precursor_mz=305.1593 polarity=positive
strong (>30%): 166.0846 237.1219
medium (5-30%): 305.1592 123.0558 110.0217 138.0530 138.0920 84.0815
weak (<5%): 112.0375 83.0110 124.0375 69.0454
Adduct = [M+H]+
Neutral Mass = 304.1511
Candidate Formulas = C9H21N8O2P (-1.6 ppm), C13H19F3N4O (+3.0 ppm), C10H23F3N4OS (-8.0 ppm), C10H20N6O5 (+8.2 ppm); 22 CHNOPSFCl formulas within 10 ppm
Formula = C13H19F3N4O
Fragments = 237.1219 C10H16F3N2O+, 166.0846 C7H11F3N+, 138.0530 C5H7F3N+, 123.0558 C6H7N2O+, 110.0217 C3H3F3N+
Smiles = O=C(CCn1cccn1)NC1CCCN(CC(F)(F)F)C1
Instrument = Bruker timsTOF Pro 2
Collision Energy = 20/40/60 eV combined
Ccs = 166.6
